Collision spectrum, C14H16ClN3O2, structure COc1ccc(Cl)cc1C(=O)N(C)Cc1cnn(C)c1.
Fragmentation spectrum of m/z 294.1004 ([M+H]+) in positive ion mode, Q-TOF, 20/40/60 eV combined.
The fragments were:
# mass/charge;Rel. Int. (%);Ion
95.060;100;C5H7N2+
111.000;6;C6H4Cl+
125.987;8;
153.982;2;
169.006;56;C8H6ClO2+
Collision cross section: 166.3
